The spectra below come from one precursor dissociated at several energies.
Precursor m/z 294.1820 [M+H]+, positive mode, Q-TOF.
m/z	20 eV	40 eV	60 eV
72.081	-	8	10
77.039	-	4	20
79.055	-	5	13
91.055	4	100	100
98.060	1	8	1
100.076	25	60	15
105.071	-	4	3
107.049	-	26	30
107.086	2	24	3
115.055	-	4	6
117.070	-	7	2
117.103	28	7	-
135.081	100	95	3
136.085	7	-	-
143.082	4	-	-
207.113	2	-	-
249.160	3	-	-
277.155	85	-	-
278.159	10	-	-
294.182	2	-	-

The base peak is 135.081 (C9H11O+) when the collision energy is low and 91.055 (C7H7+) when it is high.
{"formula": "C15H23N3O3", "smiles": "CCOc1ccccc1CNC(=O)NCC(C)(C)C(N)=O"}
